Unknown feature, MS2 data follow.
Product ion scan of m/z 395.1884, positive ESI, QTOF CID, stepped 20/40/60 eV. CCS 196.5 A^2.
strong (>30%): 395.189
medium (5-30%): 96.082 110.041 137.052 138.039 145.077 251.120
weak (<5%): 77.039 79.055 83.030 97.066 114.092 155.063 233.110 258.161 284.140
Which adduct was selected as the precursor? [M+H]+. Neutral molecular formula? C22H23FN4O2. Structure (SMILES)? O=C(Cc1ccc(F)cn1)NC1CC(Cn2ccnc2-c2ccccc2)CC1O.
